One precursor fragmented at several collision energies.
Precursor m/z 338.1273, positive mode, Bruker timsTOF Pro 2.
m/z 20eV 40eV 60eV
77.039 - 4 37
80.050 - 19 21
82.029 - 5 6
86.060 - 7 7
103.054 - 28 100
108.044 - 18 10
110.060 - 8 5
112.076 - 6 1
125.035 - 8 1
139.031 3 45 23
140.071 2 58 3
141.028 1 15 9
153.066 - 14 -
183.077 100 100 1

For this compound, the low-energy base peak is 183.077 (C8H11N2O3+) and the high-energy base peak is 103.054 (C8H7+).
Ion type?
[M+H]+
Give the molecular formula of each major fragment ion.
183.077 C8H11N2O3+, 153.066 C7H9N2O2+, 139.031 C8H8Cl+, 103.054 C8H7+, 77.039 C6H5+
What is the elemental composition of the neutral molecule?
C16H20ClN3O3
Connectivity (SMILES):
COCCn1cc(CNC(C)c2ccccc2Cl)c(=O)[nH]c1=O
